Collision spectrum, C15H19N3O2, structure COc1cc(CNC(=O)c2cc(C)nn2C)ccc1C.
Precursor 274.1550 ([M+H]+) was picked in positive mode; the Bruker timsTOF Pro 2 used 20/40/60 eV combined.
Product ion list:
{77.039 [16] (C6H5+), 91.055 [16] (C7H7+), 97.076 [23] (C5H9N2+), 105.070 [13] (C8H9+), 120.057 [13] (C6H6N3+), 135.081 [72] (C9H11O+), 274.156 [100] (C15H20N3O2+)}
CCS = 175.3
